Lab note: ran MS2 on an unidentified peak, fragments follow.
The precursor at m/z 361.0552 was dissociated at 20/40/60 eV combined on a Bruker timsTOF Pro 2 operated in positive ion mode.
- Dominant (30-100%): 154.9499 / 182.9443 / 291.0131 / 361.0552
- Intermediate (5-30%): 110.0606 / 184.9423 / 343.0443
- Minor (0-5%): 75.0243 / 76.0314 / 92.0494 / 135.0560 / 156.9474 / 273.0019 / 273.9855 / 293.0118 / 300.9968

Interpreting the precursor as [M+H]+ gives M = 361.0552 - 1.0073, i.e. 360.0479 Da.
Allowing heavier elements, C17H17BrN2O2 fits at +1.6 ppm (RDBE 10).
Annotated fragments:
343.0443 C17H16BrN2O+, loss of water (H2O)
291.0131 C13H12BrN2O+, loss of C4H6O
182.9443 C7H4BrO+, loss of C10H14N2O
154.9499 C6H4Br+, loss of C11H14N2O2
Everything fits CC(C)C(=O)Nc1cccc(NC(=O)c2ccccc2Br)c1, a C17H17BrN2O2 molecule.
